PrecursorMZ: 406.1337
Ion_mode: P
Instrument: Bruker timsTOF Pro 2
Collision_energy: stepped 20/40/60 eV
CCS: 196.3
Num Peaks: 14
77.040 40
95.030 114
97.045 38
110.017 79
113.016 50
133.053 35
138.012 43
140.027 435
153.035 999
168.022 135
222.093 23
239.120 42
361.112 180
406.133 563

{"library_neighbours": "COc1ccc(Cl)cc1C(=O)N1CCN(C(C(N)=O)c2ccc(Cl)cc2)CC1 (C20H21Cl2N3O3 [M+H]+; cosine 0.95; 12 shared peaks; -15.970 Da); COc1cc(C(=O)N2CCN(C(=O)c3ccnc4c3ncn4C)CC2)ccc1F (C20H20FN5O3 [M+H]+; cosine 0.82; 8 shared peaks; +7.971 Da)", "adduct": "[M+H]+", "neutral_mass": "405.1255", "candidate_formulas": "C20H21ClFN3O3 (+2.2 ppm), C12H26Cl2FN7OS (-4.0 ppm), C20H24Cl2F3N (+6.5 ppm), C12H20ClF4N7O2 (-9.6 ppm); 152 CHNOPSFCl formulas within 10 ppm", "formula": "C20H21ClFN3O3", "rdbe": "11", "smiles": "COc1ccc(F)cc1C(=O)N1CCN(C(C(N)=O)c2ccc(Cl)cc2)CC1"}
